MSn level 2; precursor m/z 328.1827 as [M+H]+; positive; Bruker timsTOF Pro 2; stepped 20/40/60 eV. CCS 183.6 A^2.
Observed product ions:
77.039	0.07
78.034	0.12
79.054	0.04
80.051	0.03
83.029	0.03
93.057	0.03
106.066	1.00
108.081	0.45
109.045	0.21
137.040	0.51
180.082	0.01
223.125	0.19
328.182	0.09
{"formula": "C19H22FN3O", "smiles": "Cc1cc(C(=O)N2CCN(C(C)c3cccnc3)CC2)ccc1F"}
